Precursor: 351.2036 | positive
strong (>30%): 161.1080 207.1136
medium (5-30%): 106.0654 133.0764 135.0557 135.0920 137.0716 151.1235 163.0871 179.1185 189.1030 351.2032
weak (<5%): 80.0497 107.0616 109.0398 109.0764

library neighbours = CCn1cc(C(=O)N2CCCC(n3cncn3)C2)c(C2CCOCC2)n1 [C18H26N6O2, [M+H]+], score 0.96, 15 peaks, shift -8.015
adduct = [M+H]+
candidate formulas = C17H26N4O4 (+2.6 ppm), C18H27FN4S (+6.5 ppm), C8H25F3N10S (+7.6 ppm); 33 CHNOPSFCl formulas within 10 ppm
formula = C17H26N4O4
precursor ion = C17H27N4O4+
fragments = 207.1136 C11H15N2O2+; 179.1185 C10H15N2O+; 163.0871 C9H11N2O+; 161.1080 C10H13N2+; 151.1235 C9H15N2+; 135.0920 C8H11N2+; 133.0764 C8H9N2+; 106.0654 C7H8N+
smiles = CCn1cc(C(=O)N2CCOC(C(=O)NC)C2)c(C2CCOCC2)n1
instrument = Bruker timsTOF Pro 2
collision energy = stepped 20/40/60 eV
ccs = 184.3
